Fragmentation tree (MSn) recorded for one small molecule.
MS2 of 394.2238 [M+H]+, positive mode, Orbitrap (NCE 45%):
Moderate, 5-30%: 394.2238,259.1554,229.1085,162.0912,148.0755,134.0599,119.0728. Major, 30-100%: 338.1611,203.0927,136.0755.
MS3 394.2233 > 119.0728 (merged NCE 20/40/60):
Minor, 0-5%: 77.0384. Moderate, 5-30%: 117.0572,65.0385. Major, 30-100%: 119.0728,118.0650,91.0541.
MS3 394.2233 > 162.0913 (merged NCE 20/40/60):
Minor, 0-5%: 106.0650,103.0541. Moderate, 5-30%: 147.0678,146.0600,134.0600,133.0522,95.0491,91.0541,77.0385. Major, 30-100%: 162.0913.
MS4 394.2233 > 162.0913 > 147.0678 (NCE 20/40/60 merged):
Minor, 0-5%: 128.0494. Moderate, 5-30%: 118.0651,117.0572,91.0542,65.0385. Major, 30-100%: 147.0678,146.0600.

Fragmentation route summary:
C22H28N5O2+ -(C14H19N4O2)-> C8H9N+
C22H28N5O2+ -(C12H16N4O)-> C10H12NO+ -(CH3)-> C9H9NO+
{"formula": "C22H27N5O2", "smiles": "CCC(C)n1ncn(-c2ccc(N3CCN(c4ccc(O)cc4)CC3)cc2)c1=O"}
